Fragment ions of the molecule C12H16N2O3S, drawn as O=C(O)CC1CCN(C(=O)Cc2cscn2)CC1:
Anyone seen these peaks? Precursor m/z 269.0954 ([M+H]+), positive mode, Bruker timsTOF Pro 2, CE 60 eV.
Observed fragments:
M/Z;rel. int.;Ion
67.042;3;C4H5N+
70.996;45;
80.050;7;C5H6N+
81.071;4;C6H9+
82.066;61;C5H8N+
83.050;6;C5H7O+
84.082;2;C5H10N+
85.066;2;C5H9O+
98.006;100;C4H4NS+
